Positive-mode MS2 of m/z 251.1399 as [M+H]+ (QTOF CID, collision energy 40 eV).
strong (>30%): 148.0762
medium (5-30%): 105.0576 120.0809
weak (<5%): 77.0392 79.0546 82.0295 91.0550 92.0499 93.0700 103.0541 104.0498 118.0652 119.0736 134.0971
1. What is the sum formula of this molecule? C13H18N2O3
2. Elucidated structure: c1cc(C(=O)N2CC(O)(CO)C2)ccc1N(C)C
